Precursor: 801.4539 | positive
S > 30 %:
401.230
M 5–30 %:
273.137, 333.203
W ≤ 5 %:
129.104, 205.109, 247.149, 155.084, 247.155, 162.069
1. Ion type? [2M+H]+
2. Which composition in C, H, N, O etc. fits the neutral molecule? C20H28N6O3
3. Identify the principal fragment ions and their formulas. 401.230 C20H29N6O3+, 333.203 C16H25N6O2+, 129.104 C6H13N2O+
4. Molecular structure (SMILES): CC1CN(C(=O)Nc2ccc(N3CCN(C(=O)C4CC4)CC3)nc2)CC1C(N)=O
5. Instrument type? Bruker timsTOF Pro 2
6. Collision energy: 20/40/60 eV combined
7. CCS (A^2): 285.9
